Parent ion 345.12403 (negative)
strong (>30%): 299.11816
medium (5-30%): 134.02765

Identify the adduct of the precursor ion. [M+HCOO]-
State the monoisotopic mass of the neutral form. 300.1256
Candidate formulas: C12H26ClO4P (+0.3 ppm), C12H20N4O3S (+0.7 ppm), C20H16N2O (-1.5 ppm), C7H21ClN8OS (+3.6 ppm); 18 CHNOPSFCl formulas within 5 ppm
Proposed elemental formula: C12H20N4O3S
Loss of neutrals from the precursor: CH2O2 (formic acid from the adduct) to 299.11816
From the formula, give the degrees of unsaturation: 5
What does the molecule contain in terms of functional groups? sulfone; urea; pyrazole
Any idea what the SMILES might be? CC(C)(C)n1cc(NC(=O)N2CCS(=O)(=O)CC2)cn1
Instrument: Orbitrap ID-X
Energy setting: NCE 15
